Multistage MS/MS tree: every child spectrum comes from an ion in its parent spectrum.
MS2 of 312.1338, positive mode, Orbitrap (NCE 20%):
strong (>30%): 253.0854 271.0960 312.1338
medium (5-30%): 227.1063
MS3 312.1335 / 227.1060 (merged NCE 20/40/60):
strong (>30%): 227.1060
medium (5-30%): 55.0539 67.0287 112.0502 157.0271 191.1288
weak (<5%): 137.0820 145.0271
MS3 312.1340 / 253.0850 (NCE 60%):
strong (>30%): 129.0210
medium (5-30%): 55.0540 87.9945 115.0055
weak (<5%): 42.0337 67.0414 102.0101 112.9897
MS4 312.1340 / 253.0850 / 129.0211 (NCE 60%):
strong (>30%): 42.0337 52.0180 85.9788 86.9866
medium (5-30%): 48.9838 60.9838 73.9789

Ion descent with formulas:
C12H19ClN7O+, minus C2H3N3O gives C10H16ClN4+
C12H19ClN7O+, minus CH5N3 gives C11H14ClN4O+
1. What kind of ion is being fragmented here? [M+H]+
2. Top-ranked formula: C12H18ClN7O
3. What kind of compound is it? Pyrazines
4. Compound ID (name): n,n-hexamethyleneamiloride
5. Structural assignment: NC(N)=NC(=O)c1nc(Cl)c(N2CCCCCC2)nc1N
